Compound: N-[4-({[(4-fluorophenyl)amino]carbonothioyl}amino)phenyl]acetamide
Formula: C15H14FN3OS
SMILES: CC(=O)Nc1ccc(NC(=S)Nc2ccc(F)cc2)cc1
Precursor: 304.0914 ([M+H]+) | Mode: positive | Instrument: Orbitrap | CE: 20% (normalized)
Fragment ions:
112.0556 (25, C6H7FN+), 151.0865 (86, C8H11N2O+), 154.0120 (4, C7H5FNS+), 193.0429 (55, C9H9N2OS+), 304.0914 (100, C15H15FN3OS+)
